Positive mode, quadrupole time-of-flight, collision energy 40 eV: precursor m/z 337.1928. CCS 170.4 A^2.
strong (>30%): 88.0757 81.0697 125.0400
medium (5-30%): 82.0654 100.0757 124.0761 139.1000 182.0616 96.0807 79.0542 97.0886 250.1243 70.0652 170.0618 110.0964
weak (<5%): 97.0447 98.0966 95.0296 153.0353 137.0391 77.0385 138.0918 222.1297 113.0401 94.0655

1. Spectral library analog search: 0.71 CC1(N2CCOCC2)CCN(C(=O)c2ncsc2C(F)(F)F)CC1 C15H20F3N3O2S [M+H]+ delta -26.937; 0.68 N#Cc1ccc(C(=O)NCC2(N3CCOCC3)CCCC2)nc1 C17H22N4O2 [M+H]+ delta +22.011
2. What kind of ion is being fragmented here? [M+H]+
3. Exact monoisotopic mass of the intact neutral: 336.1849
4. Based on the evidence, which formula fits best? C18H25FN2O3
5. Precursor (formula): C18H26FN2O3+
6. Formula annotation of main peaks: 125.0400 C7H6FO+; 100.0757 C5H10NO+; 88.0757 C4H10NO+; 82.0654 C5H8N+; 81.0697 C6H9+
7. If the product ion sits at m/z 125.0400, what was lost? C11H20N2O2
8. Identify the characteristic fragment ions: 100.0757 = methylene-morpholinium
9. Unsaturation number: 7
10. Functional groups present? amide, tertiary amine, benzene ring, piperidine, morpholine, aryl fluoride
11. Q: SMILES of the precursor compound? CC1(N2CCOCC2)CCN(C(=O)COc2cccc(F)c2)CC1
12. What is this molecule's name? 2-(3-fluorophenoxy)-1-[4-methyl-4-(morpholin-4-yl)piperidin-1-yl]ethan-1-one
